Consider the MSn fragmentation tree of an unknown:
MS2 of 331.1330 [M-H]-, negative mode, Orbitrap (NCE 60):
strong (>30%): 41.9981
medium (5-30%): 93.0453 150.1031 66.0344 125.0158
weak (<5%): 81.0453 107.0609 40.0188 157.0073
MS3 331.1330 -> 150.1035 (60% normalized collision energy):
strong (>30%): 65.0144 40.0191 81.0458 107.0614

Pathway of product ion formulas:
C17H20ClN4O- -(C9H8ClNO)-> C8H12N3-
- Give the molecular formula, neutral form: C17H21ClN4O
- SMILES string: c1c(C(=O)NCCc2ccc(Cl)cc2)n[nH]c1C1CCCN1C
